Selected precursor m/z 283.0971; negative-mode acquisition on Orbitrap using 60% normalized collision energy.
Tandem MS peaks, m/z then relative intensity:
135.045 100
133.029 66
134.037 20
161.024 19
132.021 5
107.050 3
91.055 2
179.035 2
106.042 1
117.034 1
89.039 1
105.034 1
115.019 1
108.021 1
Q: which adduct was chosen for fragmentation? [M-H]-
So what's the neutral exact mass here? 284.1049
Which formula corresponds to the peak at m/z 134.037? C8H6O2-
Neutral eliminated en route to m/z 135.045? C9H8O2
Give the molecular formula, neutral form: C17H16O4
What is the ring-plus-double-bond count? 10
Which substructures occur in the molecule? ester; phenol; benzene ring
Compound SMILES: O=C(C=Cc1ccc(O)c(O)c1)OCCc1ccccc1
Which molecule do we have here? Caffeic acid phenethyl ester
